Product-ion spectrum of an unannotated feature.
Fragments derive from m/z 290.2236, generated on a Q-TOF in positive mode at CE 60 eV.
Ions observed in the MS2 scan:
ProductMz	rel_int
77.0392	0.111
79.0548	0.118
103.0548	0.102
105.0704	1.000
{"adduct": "[M+H]+", "neutral_mass": "289.2154", "fragments": "105.0704 C8H9+, 103.0548 C8H7+, 79.0548 C6H7+, 77.0392 C6H5+", "diagnostic_ions": "77.0392 = phenyl", "formula": "C17H27N3O", "rdbe": "6", "smiles": "C1CN(C)CCN1C(C)CNC(=O)Cc1ccc(C)cc1"}
